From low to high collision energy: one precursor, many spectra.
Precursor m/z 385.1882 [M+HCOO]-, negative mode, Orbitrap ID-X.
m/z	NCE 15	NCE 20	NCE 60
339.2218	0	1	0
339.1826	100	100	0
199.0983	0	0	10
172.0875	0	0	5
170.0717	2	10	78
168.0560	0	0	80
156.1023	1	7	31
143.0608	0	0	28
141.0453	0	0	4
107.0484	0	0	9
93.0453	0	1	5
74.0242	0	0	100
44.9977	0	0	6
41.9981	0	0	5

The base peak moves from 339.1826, C19H23N4O2-, at the lowest energy to 74.0242, C2H4NO2-, at the highest.
{"fragments": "339.1826 C19H23N4O2-, 170.0717 C10H8N3-, 168.0560 C10H6N3-, 156.1023 C8H14NO2-, 143.0608 C9H7N2-, 74.0242 C2H4NO2-", "formula": "C19H24N4O2", "smiles": "O=C(COC1CCCCC1)N1CCc2[nH]cnc2C1c1cccnc1"}
